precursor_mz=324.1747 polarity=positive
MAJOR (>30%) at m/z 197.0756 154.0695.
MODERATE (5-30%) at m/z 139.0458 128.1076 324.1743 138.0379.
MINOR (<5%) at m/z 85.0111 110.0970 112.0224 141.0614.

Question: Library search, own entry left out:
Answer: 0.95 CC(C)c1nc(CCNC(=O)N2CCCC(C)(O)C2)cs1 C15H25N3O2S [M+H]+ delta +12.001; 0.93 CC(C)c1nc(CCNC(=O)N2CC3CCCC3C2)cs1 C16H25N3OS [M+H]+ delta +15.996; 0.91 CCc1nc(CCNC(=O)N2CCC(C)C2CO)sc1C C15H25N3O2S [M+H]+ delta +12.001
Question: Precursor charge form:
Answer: [M+H]+
Question: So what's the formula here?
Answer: C16H25N3O2S
Question: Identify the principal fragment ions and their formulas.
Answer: 197.0756 C9H13N2OS+, 154.0695 C8H12NS+, 139.0458 C7H9NS+, 138.0379 C7H8NS+, 128.1076 C7H14NO+
Question: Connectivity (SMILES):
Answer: CC(C)c1nc(CCNC(=O)N2CCC3(CCO3)CC2)cs1
Question: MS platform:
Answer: Bruker timsTOF Pro 2
Question: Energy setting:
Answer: 20/40/60 eV combined
Question: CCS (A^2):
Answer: 180.0
